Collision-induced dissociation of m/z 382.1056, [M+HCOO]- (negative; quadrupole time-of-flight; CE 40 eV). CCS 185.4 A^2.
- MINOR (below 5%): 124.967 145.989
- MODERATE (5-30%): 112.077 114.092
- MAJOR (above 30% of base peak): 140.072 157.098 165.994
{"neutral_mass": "337.1072", "formula": "C13H18F3N3O2S", "fragments": "165.994 C5H3F3NS-, 157.098 C7H13N2O2-, 140.072 C7H10NO2-", "smiles": "O=C(NCCc1nc(C(F)(F)F)cs1)NC1CCCCC1O"}
